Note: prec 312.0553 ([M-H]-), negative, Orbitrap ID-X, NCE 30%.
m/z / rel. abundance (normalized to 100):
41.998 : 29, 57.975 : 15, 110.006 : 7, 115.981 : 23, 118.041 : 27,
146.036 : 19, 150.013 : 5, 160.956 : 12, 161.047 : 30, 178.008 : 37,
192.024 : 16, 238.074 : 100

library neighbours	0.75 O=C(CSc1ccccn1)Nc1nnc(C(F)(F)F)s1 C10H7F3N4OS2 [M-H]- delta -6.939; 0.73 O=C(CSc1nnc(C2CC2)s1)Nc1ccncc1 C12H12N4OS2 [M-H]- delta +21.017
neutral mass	313.0633
candidate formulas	C10H17Cl2F4NO (+0.8 ppm), C10H16FNO7S (-1.8 ppm), C14H11N5O2S (-2.5 ppm), C14H8FN5O3 (+4.7 ppm); 31 CHNOPSFCl formulas within 5 ppm
formula	C14H11N5O2S
fragments	192.024 C8H6N3OS-; 178.008 C7H4N3OS-; 146.036 C7H4N3O-; 118.041 C6H4N3-; 41.998 CNO-
smiles	O=C(CSc1nnc(-c2cccnc2)o1)Nc1ccccn1
